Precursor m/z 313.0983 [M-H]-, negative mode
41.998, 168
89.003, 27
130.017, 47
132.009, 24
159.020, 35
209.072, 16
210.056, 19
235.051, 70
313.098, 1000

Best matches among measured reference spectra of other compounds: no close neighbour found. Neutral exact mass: 314.1055. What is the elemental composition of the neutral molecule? C20H14N2O2. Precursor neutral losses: C6H6 (benzene) to 235.051. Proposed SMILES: O=C(Nc1ccc2nc(-c3ccccc3)oc2c1)c1ccccc1. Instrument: Orbitrap ID-X, MSn scans merged into one pseudo-MS2. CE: stepped or merged NCE 20/40/60.
